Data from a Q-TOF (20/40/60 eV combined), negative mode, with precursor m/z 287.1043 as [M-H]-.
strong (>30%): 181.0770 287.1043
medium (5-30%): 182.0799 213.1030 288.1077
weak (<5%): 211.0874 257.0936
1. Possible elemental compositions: C15H16N2O4 (+2.0 ppm), C12H17FN2O5 (-2.0 ppm), C13H18F2N2OS (+2.7 ppm), C8H13FN8O3 (+7.3 ppm), C15H19ClF2O (+8.1 ppm); 38 CHNOPSFCl formulas within 10 ppm
2. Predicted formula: C15H16N2O4
3. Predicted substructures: carboxylic acid; methoxy; benzene ring; pyrazole
4. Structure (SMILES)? C1(C(=O)O)CCOC1c1ccnn1-c1ccccc1OC
